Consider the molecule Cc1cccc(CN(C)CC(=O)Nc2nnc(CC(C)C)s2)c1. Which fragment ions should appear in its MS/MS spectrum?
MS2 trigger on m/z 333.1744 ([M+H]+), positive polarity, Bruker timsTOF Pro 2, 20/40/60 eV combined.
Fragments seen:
+++ (over 30%) | 148.113 105.070
++ (5 to 30%) | 333.175 79.054 77.038
+ (up to 5%) | 158.075 103.054
Ion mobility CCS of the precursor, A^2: 188.3
